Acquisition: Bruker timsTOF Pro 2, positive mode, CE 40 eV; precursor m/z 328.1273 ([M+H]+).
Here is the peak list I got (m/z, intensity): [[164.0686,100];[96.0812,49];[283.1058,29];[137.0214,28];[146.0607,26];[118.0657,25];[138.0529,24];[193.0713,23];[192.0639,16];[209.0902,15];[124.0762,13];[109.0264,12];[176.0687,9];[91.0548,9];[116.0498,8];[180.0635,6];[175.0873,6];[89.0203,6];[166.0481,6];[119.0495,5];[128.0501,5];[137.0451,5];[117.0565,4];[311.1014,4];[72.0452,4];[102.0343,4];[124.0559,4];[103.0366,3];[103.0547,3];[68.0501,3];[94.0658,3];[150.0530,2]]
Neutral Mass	327.1195
Precursor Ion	C15H17F3N3O2+
Fragments	283.1058 C14H14F3N2O+; 193.0713 C8H10F3NO+; 164.0686 C7H9F3N+; 138.0529 C5H7F3N+; 137.0214 C5H4F3O+
Neutral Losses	CH3NO (formamide (or NH3 + CO)) to 283.1058
Formula	C15H16F3N3O2
Groups	amide; tertiary amine; nitrile; benzene ring; pyrrolidine; trifluoromethyl
Smiles	N#Cc1cccc(OCCN2CC(C(N)=O)C(C(F)(F)F)C2)c1
